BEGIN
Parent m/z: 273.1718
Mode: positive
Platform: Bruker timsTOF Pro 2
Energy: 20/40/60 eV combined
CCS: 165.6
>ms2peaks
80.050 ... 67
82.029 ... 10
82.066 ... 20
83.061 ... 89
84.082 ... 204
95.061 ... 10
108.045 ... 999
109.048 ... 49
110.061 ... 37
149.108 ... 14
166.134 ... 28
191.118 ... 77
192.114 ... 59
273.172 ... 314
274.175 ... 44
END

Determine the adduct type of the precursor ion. [M+H]+
Formula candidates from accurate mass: C12H21FN4O2 (-1.2 ppm), C15H20N4O (+3.0 ppm), C13H25N2O2P (-3.1 ppm), C15H28S2 (+4.7 ppm), C8H17FN10 (+8.7 ppm); 11 CHNOPSFCl formulas within 10 ppm
What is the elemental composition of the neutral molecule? C15H20N4O
Exercise: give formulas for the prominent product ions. 192.114 C10H14N3O+; 191.118 C11H15N2O+; 110.061 C6H8NO+; 108.045 C6H6NO+; 84.082 C5H10N+; 83.061 C4H7N2+; 80.050 C5H6N+
Telltale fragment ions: 84.082 = tetrahydropyridinium (piperidine type)
Elucidated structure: Cc1c[nH]cc1C(=O)N1CCCCC1c1ccnn1C
